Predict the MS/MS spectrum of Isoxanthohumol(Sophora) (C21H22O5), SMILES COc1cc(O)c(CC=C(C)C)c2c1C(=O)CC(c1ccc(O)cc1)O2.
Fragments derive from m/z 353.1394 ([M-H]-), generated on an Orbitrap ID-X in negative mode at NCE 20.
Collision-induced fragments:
| m/z | rel. int. | ion |
|---|---|---|
| 353.1377 | 100 | C21H21O5- |
| 233.0813 | 74 | C13H13O4- |
| 119.0502 | 36 | C8H7O- |
| 251.0917 | 4 |  |
